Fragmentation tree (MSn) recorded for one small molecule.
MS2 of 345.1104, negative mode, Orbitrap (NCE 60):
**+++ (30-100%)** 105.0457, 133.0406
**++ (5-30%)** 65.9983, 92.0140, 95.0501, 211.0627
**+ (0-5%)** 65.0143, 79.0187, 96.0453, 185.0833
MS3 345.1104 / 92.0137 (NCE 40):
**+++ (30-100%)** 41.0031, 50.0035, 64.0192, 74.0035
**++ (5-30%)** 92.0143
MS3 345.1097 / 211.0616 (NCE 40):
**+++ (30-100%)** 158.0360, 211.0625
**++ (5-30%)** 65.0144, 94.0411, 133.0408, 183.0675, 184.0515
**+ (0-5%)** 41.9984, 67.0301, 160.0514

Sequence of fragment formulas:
C18H13N6O2-, minus C7H6N2O gives C11H7N4O-
ADDUCT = [M-H]-
FORMULA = C18H14N6O2
SMILES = c1n[nH]c(-c2ccco2)c1C(=O)Nc1ccc(Nc2ncccn2)cc1
